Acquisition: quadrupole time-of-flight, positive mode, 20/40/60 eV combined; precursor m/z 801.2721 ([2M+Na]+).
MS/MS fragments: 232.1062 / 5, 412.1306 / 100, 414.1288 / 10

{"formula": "C19H23N3O4S", "precursor_ion": "C38H46N6NaO8S2+", "smiles": "C1(c2nc(C3CC3)no2)CCC(CNS(=O)(=O)C2Cc3ccccc3C2)O1"}
